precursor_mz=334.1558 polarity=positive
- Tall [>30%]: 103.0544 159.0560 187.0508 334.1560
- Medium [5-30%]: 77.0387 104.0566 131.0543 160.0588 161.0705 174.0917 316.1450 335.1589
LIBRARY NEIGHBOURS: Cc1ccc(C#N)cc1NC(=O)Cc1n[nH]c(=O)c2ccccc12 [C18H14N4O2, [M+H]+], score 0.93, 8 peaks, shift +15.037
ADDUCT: [M+H]+
CANDIDATE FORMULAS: C15H22F3N3S (-0.4 ppm), C20H19N3O2 (+2.4 ppm), C10H20FN9OS (-3.1 ppm); 49 CHNOPSFCl formulas within 10 ppm
FORMULA: C20H19N3O2
PRECURSOR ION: C20H20N3O2+
FRAGMENTS: 316.1450 C20H18N3O+; 187.0508 C10H7N2O2+; 174.0917 C11H12NO+; 161.0705 C9H9N2O+; 159.0560 C9H7N2O+; 103.0544 C8H7+; 77.0387 C6H5+
RDBE: 13
SMILES: O=C(Cc1n[nH]c(=O)c2ccccc12)Nc1cccc2c1CCCC2
INSTRUMENT: Bruker timsTOF Pro 2
COLLISION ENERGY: stepped 20/40/60 eV
CCS: 180.6
